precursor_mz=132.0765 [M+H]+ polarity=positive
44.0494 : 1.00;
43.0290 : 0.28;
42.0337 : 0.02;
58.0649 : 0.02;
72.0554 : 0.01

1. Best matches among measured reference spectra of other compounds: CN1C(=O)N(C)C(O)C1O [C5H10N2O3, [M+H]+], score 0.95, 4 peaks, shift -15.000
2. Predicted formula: C4H9N3O2
3. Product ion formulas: 44.0494 C2H6N+; 43.0290 CH3N2+
4. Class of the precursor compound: Carboxylic acids and derivatives / Amino acids, peptides, and analogues
5. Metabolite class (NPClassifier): Amino acids and Peptides > Small peptides > Aminoacids
6. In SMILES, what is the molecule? CN(CC(=O)O)C(=N)N
7. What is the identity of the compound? creatine
8. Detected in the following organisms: Homo sapiens, Mus musculus
9. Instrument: Orbitrap ID-X
10. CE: 60% (normalized)
